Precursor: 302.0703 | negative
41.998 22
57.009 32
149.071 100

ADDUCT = [M-H]-
NEUTRAL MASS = 303.0775
CANDIDATE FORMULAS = C8H13F4N5OS (-0.4 ppm), C15H14ClN3O2 (+0.4 ppm), C8H14ClN9S (-1.9 ppm), C12H15ClFN3O3 (-3.4 ppm), C10H14ClF4N3O (+4.7 ppm); 22 CHNOPSFCl formulas within 5 ppm
FORMULA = C15H14ClN3O2
PRECURSOR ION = C15H13ClN3O2-
RDBE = 10
SMILES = Cc1ccccc1C(=O)NNC(=O)Nc1ccc(Cl)cc1
INSTRUMENT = Orbitrap ID-X
COLLISION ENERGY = NCE 60
